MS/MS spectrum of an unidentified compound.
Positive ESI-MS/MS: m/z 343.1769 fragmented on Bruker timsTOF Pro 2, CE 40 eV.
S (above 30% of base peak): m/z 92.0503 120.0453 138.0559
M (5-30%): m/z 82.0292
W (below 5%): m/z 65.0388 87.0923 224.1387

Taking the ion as [M+H]+, the neutral mass is 343.1769 - 1.0073 = 342.1696 Da.
Got 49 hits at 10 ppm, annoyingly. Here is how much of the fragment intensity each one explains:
C11H22N10OS -0.7 ppm, 100%
C18H22N4O3 +1.3 ppm, 100%
C15H23FN4O4 -2.1 ppm, 100%
C16H27N2O4P -3.6 ppm, 100%
Rather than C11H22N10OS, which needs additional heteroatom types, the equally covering C18H22N4O3 is selected (+1.3 ppm, RDBE 10).
Annotated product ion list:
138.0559 C7H8NO2+, loss of C11H15N3O
120.0453 C7H6NO+, loss of C11H17N3O2
92.0503 C6H6N+, loss of C12H17N3O3
82.0292 C4H4NO+, loss of C14H19N3O2
Bond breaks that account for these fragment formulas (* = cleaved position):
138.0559 *C(=O)c1c(C)noc1CC
120.0453 *C(=O)Cc1ccccn1
92.0503 *Cc1ccccn1
82.0292 *c1onc(C)c1*
Structure: CCc1onc(C)c1C(=O)N1CCN(C(=O)Cc2ccccn2)CC1 (C18H22N4O3).
